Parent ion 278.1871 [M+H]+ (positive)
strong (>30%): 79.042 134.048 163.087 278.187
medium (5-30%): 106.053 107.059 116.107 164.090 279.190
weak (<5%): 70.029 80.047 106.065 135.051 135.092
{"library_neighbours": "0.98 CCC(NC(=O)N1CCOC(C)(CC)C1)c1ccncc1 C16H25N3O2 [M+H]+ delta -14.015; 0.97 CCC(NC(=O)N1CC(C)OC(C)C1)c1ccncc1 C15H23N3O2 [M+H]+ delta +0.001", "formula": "C15H23N3O2", "precursor_ion": "C15H24N3O2+", "fragments": "163.087 C9H11N2O+, 134.048 C7H6N2O+, 116.107 C6H14NO+, 106.053 C6H6N2+, 79.042 C5H5N+", "rdbe": "6", "smiles": "CCC(NC(=O)N1CCOCC1CC)c1ccncc1", "instrument": "Bruker timsTOF Pro 2", "collision_energy": "stepped 20/40/60 eV", "ccs": "171.5"}
